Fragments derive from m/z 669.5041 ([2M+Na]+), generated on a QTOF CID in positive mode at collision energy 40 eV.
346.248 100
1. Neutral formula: C18H33N3O2
2. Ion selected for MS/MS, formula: C36H66N6NaO4+
